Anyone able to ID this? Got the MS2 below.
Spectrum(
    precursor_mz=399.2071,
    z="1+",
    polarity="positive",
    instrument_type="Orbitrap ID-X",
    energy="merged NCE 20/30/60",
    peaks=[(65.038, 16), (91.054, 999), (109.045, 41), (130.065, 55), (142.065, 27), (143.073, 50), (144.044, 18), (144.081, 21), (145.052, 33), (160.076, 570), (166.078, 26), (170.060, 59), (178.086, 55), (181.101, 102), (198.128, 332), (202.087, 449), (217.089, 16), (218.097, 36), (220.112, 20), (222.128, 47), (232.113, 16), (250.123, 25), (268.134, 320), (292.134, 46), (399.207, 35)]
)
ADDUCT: [M+H]+
NEUTRAL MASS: 398.1994
PRECURSOR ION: C26H27N2O2+
FRAGMENTS: 268.134 C17H18NO2+, 202.087 C12H12NO2+, 198.128 C14H16N+, 160.076 C10H10NO+, 91.054 C7H7+
DIAGNOSTIC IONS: 130.065 = indolylmethyl (quinolinium), 91.054 = benzyl/tropylium
FORMULA: C26H26N2O2
RDBE: 15
GROUPS: ester; methoxy; tertiary amine; benzene ring; indole
NAME: TRPM8 antagonist 2
SMILES: C(c1ccccc1)N(Cc1ccccc1)C(Cc1c[nH]c2ccccc12)C(=O)OC
